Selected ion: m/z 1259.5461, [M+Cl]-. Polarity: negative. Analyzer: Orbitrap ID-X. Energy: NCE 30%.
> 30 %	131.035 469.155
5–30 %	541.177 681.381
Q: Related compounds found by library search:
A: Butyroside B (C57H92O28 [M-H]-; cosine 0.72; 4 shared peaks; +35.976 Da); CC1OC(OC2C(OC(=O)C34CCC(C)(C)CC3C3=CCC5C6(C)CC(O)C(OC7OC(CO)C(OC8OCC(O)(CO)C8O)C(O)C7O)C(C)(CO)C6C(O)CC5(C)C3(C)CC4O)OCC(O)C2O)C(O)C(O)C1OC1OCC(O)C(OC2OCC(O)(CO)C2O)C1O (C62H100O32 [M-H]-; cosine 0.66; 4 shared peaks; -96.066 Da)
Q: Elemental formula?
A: C57H92O28
Q: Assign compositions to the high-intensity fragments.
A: 541.177 C21H33O16-, 469.155 C18H29O14-, 131.035 C5H7O4-
Q: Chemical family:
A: Lipids and lipid-like molecules > Prenol lipids > Terpene glycosides
Q: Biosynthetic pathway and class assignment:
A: Terpenoids / Triterpenoids
Q: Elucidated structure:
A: CC1OC(OC2C(OC(=O)C34CCC(C)(C)CC3C3=CCC5C6(C)CC(O)C(OC7OC(CO)C(O)C(O)C7O)C(CO)(CO)C6CCC5(C)C3(C)CC4O)OCC(O)C2O)C(O)C(O)C1OC1OCC(O)C(OC2OCC(O)(CO)C2O)C1O
Q: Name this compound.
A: Platycodin D
Q: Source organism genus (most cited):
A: Platycodon
